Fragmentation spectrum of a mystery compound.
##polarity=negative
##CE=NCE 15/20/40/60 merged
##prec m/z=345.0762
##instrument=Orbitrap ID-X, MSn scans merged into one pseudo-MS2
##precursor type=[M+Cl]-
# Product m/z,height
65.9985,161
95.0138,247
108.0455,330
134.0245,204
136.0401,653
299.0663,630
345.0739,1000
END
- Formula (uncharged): C16H14N4O3
- Molecular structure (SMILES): O=C(NCc1cnn2ccccc12)Nc1ccc2c(c1)OCO2
